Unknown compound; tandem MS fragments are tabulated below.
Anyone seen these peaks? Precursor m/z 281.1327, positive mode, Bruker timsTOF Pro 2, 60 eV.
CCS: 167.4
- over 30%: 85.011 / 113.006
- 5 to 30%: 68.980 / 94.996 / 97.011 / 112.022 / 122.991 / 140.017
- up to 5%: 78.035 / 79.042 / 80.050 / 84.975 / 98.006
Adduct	[M+H]+
Neutral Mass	280.1245
Precursor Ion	C14H21N2O2S+
Fragments	140.017 C6H6NOS+; 113.006 C5H5OS+; 97.011 C5H5S+; 94.996 C5H3S+; 85.011 C4H5S+
Formula	C14H20N2O2S
Rdbe	6
Groups	amide, tertiary amine, morpholine, thiophene
Smiles	NC(=O)c1csc(CN2CCOCC23CCCC3)c1
